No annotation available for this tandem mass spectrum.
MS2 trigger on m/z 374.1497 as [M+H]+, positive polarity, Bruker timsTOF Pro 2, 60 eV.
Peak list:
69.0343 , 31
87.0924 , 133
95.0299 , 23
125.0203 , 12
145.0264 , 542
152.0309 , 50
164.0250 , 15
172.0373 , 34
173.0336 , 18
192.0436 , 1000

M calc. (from [M+H]+): 374.1497 - 1.0073 = 373.1424 Da
Mass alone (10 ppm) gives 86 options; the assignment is C17H19F4N3O2, error +2.9 ppm, RDBE 8.
Subformula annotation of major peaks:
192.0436 C8H6F4N+, loss of C9H14N2O2
172.0373 C8H5F3N+, loss of C9H15FN2O2
152.0309 C8H4F2N+, loss of C9H16F2N2O2
145.0264 C7H4F3+, loss of C10H16FN3O2
87.0924 C4H11N2+, loss of C13H9F4NO2
69.0343 C4H5O+, loss of C13H15F4N3O
Fragments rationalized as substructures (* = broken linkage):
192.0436 *CNc1cc(C(F)(F)F)ccc1F
87.0924 *N1CCN(*)CC1
69.0343 *C(=O)C1CC1
Which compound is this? 1-(4-cyclopropanecarbonylpiperazin-1-yl)-2-{[2-fluoro-5-(trifluoromethyl)phenyl]amino}ethan-1-one, C17H19F4N3O2, SMILES O=C(C1CC1)N1CCN(C(=O)CNc2cc(C(F)(F)F)ccc2F)CC1.
